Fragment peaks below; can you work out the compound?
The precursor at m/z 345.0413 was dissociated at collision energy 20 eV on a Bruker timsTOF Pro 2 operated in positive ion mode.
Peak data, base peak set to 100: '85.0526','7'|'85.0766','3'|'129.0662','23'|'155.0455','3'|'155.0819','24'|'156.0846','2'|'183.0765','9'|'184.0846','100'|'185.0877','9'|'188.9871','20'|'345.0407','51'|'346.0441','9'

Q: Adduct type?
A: [M+H]+
Q: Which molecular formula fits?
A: C14H14Cl2N2O4
Q: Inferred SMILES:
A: c1c(Cl)ccc(OC(C)C(=O)N2CC3(CNC(=O)O3)C2)c1Cl
